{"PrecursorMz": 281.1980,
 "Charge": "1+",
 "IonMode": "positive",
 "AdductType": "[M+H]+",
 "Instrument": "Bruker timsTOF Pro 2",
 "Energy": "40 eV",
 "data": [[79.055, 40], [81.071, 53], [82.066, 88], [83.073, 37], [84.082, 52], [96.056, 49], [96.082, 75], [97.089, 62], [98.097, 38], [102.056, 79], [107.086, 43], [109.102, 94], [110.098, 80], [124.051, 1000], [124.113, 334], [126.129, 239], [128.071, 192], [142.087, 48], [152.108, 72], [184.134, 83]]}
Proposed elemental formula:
C14H24N4O2
Suggested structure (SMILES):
CCCC1(COC)CCCN1C(=O)Nc1ccnn1C
